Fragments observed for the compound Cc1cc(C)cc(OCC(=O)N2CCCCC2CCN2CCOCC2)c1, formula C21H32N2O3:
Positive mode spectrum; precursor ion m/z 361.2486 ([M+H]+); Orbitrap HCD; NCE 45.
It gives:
large (above 30% of base peak) | 84.0807; 138.0914; 153.1148; 274.1802
medium (5-30%) | 68.0494; 81.0573; 82.0651; 96.0807; 110.0601; 111.1042; 112.1121; 124.0757; 135.0805; 163.0754; 218.1541; 246.1490
